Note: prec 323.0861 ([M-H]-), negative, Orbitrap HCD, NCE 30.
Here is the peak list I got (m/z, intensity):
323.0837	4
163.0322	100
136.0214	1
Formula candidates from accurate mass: C9H18FN6O2PS (+0.1 ppm), C16H10F2N6 (-0.4 ppm), C18H16N2O2S (+0.4 ppm), C10H20N4O4S2 (+2.4 ppm), C7H16ClF3N6O3 (+2.9 ppm); 37 CHNOPSFCl formulas within 5 ppm. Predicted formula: C18H16N2O2S. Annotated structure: s1c(NC(=O)Cc2ccc3c(c2)CCO3)nc2ccc(C)cc12.
